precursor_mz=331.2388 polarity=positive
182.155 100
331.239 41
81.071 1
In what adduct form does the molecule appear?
[M+H]+
Proposed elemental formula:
C20H30N2O2
Propose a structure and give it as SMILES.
c1cc(CC)ccc1NC(=O)C(C)N1CCC2(CCOCC2)CC1
Which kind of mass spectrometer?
Bruker timsTOF Pro 2
CE:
stepped 20/40/60 eV
Collision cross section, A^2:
192.5
